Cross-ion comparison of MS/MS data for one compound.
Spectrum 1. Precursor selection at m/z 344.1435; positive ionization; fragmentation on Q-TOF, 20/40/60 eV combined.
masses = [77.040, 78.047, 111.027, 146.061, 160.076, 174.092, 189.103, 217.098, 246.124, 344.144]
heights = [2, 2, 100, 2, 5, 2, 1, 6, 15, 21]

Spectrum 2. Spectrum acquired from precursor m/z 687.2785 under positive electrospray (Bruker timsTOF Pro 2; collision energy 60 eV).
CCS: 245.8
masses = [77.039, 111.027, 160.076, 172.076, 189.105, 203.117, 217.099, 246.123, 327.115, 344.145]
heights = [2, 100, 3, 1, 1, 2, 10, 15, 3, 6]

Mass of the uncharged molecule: 343.1362 from 344.1435 as [M+H]+; 343.1356 from 687.2785 as [2M+H]+.
Question: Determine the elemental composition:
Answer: C18H21N3O2S
Question: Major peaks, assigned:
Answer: from the [2M+H]+ precursor, 246.123 C13H16N3O2+; 217.099 C12H13N2O2+; 111.027 C6H7S+
Question: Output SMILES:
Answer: Cc1csc(CNC(=O)N2CC3CC(C2)c2cccc(=O)n2C3)c1
